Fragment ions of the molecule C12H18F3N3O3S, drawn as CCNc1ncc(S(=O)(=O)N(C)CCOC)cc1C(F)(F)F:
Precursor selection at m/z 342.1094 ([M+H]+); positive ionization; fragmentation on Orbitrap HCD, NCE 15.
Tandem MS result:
strong (>30%): 342.109 [C12H19F3N3O3S+]
medium (5-30%): 58.065 [C3H8N+] 88.076 [C4H10NO+] 152.038 [C4H10NO3S+] 253.025 [C8H8F3N2O2S+] 310.083 [C11H15F3N3O2S+]
weak (<5%): 134.027 [C4H8NO2S+] 255.041 [C8H10F3N2O2S+]
